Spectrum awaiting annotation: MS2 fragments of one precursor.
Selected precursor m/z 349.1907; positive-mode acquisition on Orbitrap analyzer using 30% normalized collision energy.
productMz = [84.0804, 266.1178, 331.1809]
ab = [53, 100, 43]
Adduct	[M+H]+
Formula	C22H24N2O2
Groups	alcohol, methoxy, secondary amine, benzene ring, pyridine, piperidine
Smiles	COc1ccc(-c2cc(C(O)C3CCCCN3)c3ccccc3n2)cc1
